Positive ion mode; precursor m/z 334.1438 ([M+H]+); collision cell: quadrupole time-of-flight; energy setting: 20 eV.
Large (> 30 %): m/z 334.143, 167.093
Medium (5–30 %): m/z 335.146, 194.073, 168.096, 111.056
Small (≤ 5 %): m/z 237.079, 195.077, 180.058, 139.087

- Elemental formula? C16H20ClN5O
- Fragment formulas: 194.073 C11H13ClN+, 167.093 C7H11N4O+, 111.056 C5H7N2O+
- SMILES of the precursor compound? CCn1cc(C(=O)NCCN2CCc3c(Cl)cccc3C2)nn1
